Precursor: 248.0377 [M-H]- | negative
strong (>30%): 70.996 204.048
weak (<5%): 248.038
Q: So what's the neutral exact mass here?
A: 249.0460
Q: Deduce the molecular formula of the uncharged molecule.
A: C12H11NO3S
Q: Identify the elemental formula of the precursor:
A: C12H10NO3S-
Q: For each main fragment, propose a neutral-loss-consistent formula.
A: 204.048 C11H10NOS-
Q: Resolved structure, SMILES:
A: COc1cccc(-c2nc(C)c(C(=O)O)s2)c1
Q: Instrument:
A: Orbitrap ID-X, MSn scans merged into one pseudo-MS2
Q: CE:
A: NCE 15/20/40/60 merged
